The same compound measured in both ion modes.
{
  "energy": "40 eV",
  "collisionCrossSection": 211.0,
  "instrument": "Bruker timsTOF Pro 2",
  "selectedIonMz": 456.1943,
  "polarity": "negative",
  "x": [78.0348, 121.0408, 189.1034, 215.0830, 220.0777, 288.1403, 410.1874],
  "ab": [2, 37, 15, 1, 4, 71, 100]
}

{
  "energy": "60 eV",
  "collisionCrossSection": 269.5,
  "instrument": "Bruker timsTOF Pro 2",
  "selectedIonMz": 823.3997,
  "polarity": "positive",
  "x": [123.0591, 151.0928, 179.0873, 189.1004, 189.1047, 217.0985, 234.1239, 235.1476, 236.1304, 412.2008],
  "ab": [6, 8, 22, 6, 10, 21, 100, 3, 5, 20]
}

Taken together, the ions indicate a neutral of 411.1961 from 456.1943 as [M+HCOO]-; 411.1962 from 823.3997 as [2M+H]+.
1. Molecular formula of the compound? C23H26FN3O3
2. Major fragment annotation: from the [2M+H]+ precursor, 234.1239 C12H16N3O2+; 189.1004 C11H13N2O+; 123.0591 C8H8F+
3. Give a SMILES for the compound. O=C(NC1(c2ccc(F)cc2)CCOCC1)C1CCN(C(=O)c2cccnc2)CC1
4. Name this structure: N-[4-(4-fluorophenyl)oxan-4-yl]-1-(pyridine-3-carbonyl)piperidine-4-carboxamide
